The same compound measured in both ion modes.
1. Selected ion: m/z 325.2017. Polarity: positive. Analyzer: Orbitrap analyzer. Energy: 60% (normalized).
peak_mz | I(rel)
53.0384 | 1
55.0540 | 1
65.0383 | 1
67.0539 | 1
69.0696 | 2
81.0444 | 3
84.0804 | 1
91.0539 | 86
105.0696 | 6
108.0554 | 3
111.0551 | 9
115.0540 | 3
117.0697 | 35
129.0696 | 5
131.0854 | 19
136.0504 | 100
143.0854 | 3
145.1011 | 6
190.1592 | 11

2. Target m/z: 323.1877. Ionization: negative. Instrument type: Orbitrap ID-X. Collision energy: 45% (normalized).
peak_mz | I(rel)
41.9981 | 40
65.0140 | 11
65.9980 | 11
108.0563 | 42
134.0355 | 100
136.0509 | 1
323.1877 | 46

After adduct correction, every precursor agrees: 324.1944 from 325.2017 as [M+H]+, 324.1950 from 323.1877 as [M-H]-.
formula: C19H24N4O
fragments: from the [M+H]+ precursor, 190.1592 C13H20N+, 136.0504 C6H6N3O+, 131.0854 C10H11+, 117.0697 C9H9+, 91.0539 C7H7+
smiles: Cc1nnccc1NC(=O)N1CCC(CCc2ccccc2)CC1
name: N-(3-methylpyridazin-4-yl)-4-(2-phenylethyl)piperidine-1-carboxamide
